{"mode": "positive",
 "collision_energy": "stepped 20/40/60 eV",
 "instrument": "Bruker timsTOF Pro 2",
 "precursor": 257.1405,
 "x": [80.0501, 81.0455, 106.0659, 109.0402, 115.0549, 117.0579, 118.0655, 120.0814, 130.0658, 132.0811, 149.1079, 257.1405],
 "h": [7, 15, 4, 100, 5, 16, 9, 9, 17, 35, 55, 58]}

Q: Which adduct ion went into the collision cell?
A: [M+H]+
Q: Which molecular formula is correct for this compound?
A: C14H16N4O
Q: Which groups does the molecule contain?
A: amide; pyridine; pyrrolidine; imidazole
Q: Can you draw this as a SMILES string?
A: n1cccc(C2CCCN2C(=O)c2c[nH]c(C)n2)c1
